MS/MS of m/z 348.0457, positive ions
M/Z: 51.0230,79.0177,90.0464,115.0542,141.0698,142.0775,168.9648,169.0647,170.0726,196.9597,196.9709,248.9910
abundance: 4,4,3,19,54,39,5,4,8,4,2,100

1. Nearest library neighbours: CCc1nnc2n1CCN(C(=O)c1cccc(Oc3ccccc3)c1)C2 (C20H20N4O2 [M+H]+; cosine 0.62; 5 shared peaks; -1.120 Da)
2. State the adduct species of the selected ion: [M+H]+
3. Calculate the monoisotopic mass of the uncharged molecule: 347.0382
4. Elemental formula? C14H14BrN5O
5. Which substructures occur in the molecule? benzene ring, furan, aryl bromide
6. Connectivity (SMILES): Cc1cc(-c2ccc(CNc3nnnn3C)o2)ccc1Br
7. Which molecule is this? N-{[5-(4-bromo-3-methylphenyl)furan-2-yl]methyl}-1-methyl-1H-tetrazol-5-amine
8. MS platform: Orbitrap ID-X, MSn scans merged into one pseudo-MS2
9. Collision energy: NCE 15/20/40/60 merged
